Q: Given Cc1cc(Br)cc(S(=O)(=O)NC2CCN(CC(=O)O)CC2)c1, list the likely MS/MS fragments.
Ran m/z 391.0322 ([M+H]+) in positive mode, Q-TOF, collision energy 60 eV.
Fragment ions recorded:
Dominant (> 30 %): [86.061 [C4H8NO+]; 96.081 [C6H10N+]]
Intermediate (5–30 %): [68.051 [C4H6N+]; 82.067 [C5H8N+]; 83.076; 84.081 [C5H10N+]; 90.047 [C7H6+]; 114.055 [C5H8NO2+]; 142.086 [C7H12NO2+]; 168.965 [C7H6Br+]]
CCS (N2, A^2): 184.1
